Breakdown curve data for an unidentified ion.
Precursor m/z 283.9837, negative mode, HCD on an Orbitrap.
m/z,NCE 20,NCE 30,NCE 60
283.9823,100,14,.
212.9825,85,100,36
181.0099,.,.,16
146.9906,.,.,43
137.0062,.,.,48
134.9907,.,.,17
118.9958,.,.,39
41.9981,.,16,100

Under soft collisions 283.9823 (C11H4F2NO4S-) leads; under hard collisions 41.9981 (CNO-) leads.
{"adduct": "[M-H]-", "formula": "C11H5F2NO4S", "smiles": "O=C1NC(=O)C(=Cc2ccc3c(c2)OC(F)(F)O3)S1"}
